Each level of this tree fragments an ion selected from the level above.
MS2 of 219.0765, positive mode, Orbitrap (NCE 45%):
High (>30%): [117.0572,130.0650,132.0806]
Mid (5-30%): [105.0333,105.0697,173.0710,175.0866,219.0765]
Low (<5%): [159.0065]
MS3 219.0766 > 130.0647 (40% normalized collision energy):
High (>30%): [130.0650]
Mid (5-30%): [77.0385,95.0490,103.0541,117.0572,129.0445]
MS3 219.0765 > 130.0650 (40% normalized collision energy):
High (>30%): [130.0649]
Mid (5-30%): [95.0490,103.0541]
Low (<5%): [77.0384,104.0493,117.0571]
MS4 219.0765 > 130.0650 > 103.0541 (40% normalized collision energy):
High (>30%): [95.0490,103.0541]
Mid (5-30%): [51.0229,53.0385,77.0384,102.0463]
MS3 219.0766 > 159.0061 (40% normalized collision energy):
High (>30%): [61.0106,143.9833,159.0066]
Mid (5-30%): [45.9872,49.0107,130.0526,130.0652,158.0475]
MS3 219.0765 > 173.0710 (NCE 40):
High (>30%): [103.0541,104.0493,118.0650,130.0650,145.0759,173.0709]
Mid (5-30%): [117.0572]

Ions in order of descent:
C11H11N2O3+ -(CH2O2)-> C10H9N2O+
adduct	[M+H]+
formula	C11H10N2O3
smiles	Cc1c[nH]c(=O)n1-c1ccc(C(=O)O)cc1
